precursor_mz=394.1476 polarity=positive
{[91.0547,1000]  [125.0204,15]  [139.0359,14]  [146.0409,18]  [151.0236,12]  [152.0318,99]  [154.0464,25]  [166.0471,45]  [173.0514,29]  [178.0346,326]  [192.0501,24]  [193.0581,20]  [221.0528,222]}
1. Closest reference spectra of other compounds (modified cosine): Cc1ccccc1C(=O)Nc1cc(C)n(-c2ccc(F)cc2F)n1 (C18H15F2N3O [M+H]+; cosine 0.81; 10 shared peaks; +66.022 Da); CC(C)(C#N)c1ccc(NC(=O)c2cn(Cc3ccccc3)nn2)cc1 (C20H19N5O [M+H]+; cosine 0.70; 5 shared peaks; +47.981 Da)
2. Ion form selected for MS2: [M+H]+
3. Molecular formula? C21H17F2N5O
4. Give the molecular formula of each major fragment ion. 221.0528 C11H7F2N2O+; 178.0346 C9H4F2N2+; 91.0547 C7H7+
5. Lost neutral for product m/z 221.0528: C10H11N3
6. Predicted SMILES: Cc1cc(C(=O)Nc2cnn(Cc3ccccc3)c2)nn1-c1ccc(F)cc1F
7. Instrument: Bruker timsTOF Pro 2
8. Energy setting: 60 eV
9. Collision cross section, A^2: 203.8
